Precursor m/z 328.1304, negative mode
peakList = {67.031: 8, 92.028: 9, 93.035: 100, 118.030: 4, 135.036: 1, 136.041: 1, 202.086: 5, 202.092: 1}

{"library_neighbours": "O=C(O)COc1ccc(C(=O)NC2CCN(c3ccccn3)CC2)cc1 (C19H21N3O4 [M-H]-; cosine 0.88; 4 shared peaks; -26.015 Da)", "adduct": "[M-H]-", "neutral_mass": "329.1376", "formula": "C17H19N3O4", "fragments": "202.086 C12H12NO2-, 93.035 C6H5O-, 67.031 C3H3N2-", "smiles": "O=C(O)COc1ccc(C(=O)NC2CCCC2n2cccn2)cc1", "instrument": "Bruker timsTOF Pro 2", "collision_energy": "60 eV", "ccs": "186.9"}
